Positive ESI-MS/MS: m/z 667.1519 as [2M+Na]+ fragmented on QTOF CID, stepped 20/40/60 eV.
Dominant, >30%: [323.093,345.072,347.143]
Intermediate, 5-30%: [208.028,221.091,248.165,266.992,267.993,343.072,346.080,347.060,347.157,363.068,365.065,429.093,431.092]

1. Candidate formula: C15H18N2O2S2
2. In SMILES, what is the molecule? Cc1nc(-c2ccc(CCNC(=O)C3CCCO3)s2)cs1
